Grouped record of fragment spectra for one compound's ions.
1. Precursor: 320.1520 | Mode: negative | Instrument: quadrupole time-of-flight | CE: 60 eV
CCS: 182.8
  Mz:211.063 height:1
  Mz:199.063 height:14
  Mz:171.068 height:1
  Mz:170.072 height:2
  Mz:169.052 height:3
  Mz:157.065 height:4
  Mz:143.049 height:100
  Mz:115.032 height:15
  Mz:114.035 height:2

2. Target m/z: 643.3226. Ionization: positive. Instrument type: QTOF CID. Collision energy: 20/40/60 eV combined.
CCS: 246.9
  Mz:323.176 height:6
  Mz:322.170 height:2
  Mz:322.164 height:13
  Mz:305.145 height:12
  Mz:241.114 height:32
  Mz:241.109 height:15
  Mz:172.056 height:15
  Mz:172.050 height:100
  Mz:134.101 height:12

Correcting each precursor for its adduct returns 321.1593 from 320.1520 as [M-H]-; 321.1577 from 643.3226 as [2M+H]+.
{"formula": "C18H19N5O", "fragments": "from the [M-H]- precursor, 199.063 C10H7N4O-; 157.065 C11H9O-; 143.049 C10H7O-; 115.032 C7H3N2-", "smiles": "Cn1cccc1C1CCCN1C(=O)c1ccc(-c2ncn[nH]2)cc1"}
